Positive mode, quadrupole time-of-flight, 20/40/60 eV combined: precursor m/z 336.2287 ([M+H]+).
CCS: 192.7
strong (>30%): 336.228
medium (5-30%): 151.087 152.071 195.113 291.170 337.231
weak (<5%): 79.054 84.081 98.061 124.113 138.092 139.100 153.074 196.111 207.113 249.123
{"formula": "C18H29N3O3", "groups": "amide, tertiary amine, morpholine", "smiles": "CN(C)C1CCC2C(C1)OCCN2C(=O)c1cc(C(C)(C)C)on1"}
